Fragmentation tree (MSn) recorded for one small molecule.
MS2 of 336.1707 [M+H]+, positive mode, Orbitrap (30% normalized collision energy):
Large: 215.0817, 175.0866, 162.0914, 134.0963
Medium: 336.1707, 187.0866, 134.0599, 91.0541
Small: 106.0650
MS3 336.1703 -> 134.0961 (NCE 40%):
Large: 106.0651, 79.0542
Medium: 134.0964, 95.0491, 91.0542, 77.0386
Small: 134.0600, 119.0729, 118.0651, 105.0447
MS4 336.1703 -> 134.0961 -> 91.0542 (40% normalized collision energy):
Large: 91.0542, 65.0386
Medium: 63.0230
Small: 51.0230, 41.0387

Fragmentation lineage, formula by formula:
C20H22N3O2+ -(C11H10N2O2)-> C9H12N+ -(C2H5N)-> C7H7+
Q: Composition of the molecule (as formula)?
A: C20H21N3O2
Q: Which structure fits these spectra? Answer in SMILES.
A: CCc1nc(OCC(=O)N(CC)c2ccccc2)c2ccccc2n1
Q: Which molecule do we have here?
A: N-ethyl-2-[(2-ethylquinazolin-4-yl)oxy]-N-phenylacetamide
